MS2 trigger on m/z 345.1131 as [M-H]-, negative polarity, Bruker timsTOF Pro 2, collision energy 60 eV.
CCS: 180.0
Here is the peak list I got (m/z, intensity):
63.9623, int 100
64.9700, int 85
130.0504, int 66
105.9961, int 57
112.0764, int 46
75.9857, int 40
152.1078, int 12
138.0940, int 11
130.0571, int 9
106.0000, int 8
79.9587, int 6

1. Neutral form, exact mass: 346.1199
2. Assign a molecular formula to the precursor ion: C14H21N2O6S-
3. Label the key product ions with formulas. 152.1078 C9H14NO-; 130.0571 C5H10N2S-; 130.0504 C5H8NO3-; 112.0764 C6H10NO-; 105.9961 C2H4NO2S-; 75.9857 CH2NOS-; 64.9700 HO2S-; 63.9623 O2S-
4. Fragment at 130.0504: C5H8NO3-
5. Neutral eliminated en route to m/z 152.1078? C5H7NO5S
6. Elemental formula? C14H22N2O6S
7. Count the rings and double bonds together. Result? 5
8. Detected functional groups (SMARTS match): carboxylic acid, amide, sulfonamide, morpholine
9. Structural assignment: O=C(O)C1CN(S(=O)(=O)C2CN(C(=O)C3CCCC3)C2)CCO1
